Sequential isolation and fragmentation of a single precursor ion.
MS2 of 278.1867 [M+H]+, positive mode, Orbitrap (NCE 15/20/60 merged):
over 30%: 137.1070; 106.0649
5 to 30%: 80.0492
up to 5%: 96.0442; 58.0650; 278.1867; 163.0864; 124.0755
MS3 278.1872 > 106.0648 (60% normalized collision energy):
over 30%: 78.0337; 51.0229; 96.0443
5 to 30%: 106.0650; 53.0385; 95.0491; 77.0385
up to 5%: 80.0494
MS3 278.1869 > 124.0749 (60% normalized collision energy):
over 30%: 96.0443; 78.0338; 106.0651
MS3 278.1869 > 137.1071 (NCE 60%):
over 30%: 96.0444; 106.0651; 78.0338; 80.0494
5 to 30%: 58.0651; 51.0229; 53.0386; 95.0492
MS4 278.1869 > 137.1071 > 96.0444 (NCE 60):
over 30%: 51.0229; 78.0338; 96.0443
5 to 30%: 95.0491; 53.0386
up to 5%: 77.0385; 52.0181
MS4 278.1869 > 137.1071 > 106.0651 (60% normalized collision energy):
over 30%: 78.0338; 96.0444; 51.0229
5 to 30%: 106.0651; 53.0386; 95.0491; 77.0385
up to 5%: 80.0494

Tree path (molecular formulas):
C15H24N3O2+ -(C8H16N2O2)-> C7H8N+
C15H24N3O2+ -(C8H14N2O)-> C7H10NO+
C15H24N3O2+ -(C7H11NO2)-> C8H13N2+ -(CH5N)-> C7H8N+
Q: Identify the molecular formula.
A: C15H23N3O2
Q: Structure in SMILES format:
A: CC(c1ccccn1)N(C)C(=O)NCC1CCOCC1
